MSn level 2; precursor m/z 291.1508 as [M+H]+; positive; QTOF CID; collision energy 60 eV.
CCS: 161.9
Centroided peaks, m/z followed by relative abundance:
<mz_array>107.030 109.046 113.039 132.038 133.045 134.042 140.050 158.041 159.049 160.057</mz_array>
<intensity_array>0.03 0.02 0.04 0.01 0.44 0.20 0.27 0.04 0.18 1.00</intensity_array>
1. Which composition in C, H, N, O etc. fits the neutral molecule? C16H19FN2O2
2. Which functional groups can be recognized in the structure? alcohol; methoxy; tertiary amine; benzene ring; pyridine; pyrrolidine; aryl fluoride
3. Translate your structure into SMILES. COC1CC(CO)N(Cc2cc(F)cc3cccnc23)C1
4. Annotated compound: [(2S,4R)-1-[(6-fluoroquinolin-8-yl)methyl]-4-methoxypyrrolidin-2-yl]methanol
